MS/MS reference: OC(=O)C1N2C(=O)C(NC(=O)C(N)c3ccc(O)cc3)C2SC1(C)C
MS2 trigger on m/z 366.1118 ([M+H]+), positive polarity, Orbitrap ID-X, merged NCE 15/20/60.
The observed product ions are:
        MZ      I [%] annotation
--------------------------------
  114.0006        100   C4H4NOS+
  208.0426         61 C10H10NO2S+
  134.0598         36    C8H8NO+
  160.0425         21 C6H10NO2S+
   86.0055         20
  114.0368         16    C5H8NS+
  349.0848         15 C16H17N2O5S+
  211.0713         12 C9H11N2O4+
   70.0649         11     C4H8N+
  107.0488          9     C7H7O+
  137.0054          8    C7H5OS+
  180.0477          7
  190.0497          7  C10H8NO3+
  234.0218          6 C11H8NO3S+
  106.0647          6     C7H8N+
  137.0707          4   C7H9N2O+
